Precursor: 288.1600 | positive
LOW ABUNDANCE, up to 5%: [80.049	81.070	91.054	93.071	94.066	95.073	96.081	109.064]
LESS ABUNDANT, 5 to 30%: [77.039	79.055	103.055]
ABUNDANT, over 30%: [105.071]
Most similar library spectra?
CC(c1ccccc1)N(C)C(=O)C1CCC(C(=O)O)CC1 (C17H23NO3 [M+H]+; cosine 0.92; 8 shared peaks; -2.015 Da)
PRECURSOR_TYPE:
[M+H]+
Formulas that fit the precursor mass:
C9H23ClFN5O2 (+1.0 ppm), C17H21NO3 (+2.0 ppm), C7H22FN7O2S (-4.3 ppm), C11H22N5O2P (+5.6 ppm), C12H21F4NO2 (+6.6 ppm); 16 CHNOPSFCl formulas within 10 ppm
Identify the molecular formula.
C17H21NO3
Which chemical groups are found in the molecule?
carboxylic acid, amide, benzene ring, piperidine
Candidate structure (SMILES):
Cc1ccccc1CC(=O)N1CCC2(CC1)CC2C(=O)O
Which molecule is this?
6-[2-(2-methylphenyl)acetyl]-6-azaspiro[2.5]octane-1-carboxylic acid
Which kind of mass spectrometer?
Bruker timsTOF Pro 2
Which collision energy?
60 eV
